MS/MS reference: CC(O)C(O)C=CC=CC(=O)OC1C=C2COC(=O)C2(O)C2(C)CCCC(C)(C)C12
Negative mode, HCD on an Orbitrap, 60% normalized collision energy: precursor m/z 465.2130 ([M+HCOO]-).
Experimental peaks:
**Minor** 153.0554 [C8H9O3-]
**Moderate** 81.0343 [C5H5O-]	83.0499 [C5H7O-]	109.0292 [C6H5O2-]
**Major** 44.9978 [CHO2-]
